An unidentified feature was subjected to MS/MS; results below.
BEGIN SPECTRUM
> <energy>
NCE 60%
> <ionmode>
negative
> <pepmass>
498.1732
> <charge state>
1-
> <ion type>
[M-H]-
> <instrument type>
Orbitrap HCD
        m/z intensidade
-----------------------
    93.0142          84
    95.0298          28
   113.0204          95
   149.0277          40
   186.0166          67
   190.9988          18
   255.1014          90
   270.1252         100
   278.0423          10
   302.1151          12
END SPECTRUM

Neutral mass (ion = [M-H]-): 498.1732 + 1.0073 = 499.1805 Da.
The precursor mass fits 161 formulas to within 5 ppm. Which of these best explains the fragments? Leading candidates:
C25H29F4NO3S +0.1 ppm, 98%
C27H27F2NO6 -0.3 ppm, 100%
C21H28F3N7S2 +1.0 ppm, 96%
C16H32ClFN9O2PS -1.0 ppm, 97%
C18H29F4N7OS2 -1.3 ppm, 98%
The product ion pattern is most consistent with C27H27F2NO6 (mass error -0.3 ppm, RDBE 14).
Top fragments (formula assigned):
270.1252 C17H18O3-, loss of C10H8F2NO3
255.1014 C16H15O3-, loss of C11H11F2NO3
149.0277 C8H4FNO-, loss of C19H22FO5
113.0204 C6H3F2-, loss of C21H23NO6
95.0298 C6H4F-, loss of C21H22FNO6
93.0142 C6H2F-, loss of C21H24FNO6
For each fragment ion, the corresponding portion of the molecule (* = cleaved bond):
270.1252 *c1ccc(-c2c(OC)cc(COCC)cc2OC)cc1
113.0204 *c1c(F)cccc1F
State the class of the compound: Organic acids and derivatives > Carboxylic acids and derivatives > Amino acids, peptides, and analogues
What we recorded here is Firategrast, with formula C27H27F2NO6 and SMILES CCOCc1cc(OC)c(-c2ccc(CC(NC(=O)c3c(F)cccc3F)C(=O)O)cc2)c(OC)c1.
